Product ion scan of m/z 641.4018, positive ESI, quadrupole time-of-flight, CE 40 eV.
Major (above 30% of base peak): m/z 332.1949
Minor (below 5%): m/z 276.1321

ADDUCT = [2M+Na]+
FORMULA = C16H27N3O3
PRECURSOR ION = C32H54N6NaO6+
SMILES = COC(=O)C(C)(C)NC(=O)c1cc(C(C)C)n(C(C)(C)C)n1
